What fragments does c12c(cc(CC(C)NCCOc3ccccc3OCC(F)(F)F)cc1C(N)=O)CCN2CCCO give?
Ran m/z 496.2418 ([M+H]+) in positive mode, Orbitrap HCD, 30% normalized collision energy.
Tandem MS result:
261.1602 999 C15H21N2O2+
244.1337 544 C15H18NO2+
200.1073 345 C13H14NO+
262.1055 71 C12H15F3NO2+
172.1123 59 C12H14N+
226.1233 23 C12H17FNO2+
218.1546 22
